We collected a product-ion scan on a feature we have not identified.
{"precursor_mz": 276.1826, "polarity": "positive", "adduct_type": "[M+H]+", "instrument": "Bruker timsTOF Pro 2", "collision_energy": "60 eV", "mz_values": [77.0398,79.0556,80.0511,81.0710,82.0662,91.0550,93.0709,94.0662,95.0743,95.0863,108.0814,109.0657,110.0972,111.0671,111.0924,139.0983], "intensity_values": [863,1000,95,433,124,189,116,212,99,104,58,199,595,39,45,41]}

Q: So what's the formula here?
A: C14H21N5O
Q: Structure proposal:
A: O=C(C1NCC12CCCC2)N1CCCn2nncc2C1
